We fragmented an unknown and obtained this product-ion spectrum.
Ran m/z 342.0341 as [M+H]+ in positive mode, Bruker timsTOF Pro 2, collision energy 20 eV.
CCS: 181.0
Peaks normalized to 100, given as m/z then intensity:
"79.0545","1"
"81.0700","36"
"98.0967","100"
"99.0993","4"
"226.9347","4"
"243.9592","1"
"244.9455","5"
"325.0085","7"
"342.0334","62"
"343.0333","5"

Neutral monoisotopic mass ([M+H]+): 342.0341 - 1.0073 = 341.0268 Da
Allowing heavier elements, C14H16BrNO4 fits at +1.6 ppm (RDBE 7).
Observed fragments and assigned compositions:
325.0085 C14H14BrO4+, loss of ammonia (H3N)
226.9347 C8H4BrO3+, loss of C6H13NO
98.0967 C6H12N+, loss of C8H5BrO4
81.0700 C6H9+, loss of C8H8BrNO4
Substructure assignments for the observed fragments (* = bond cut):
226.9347 *C(=O)c1cc(Br)cc(C(=O)O)c1
98.0967 *NCC1CCCC1*
81.0700 *CC1CCCC1*
The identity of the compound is O=C(O)c1cc(Br)cc(C(=O)NCC2CCCC2O)c1, formula C14H16BrNO4.
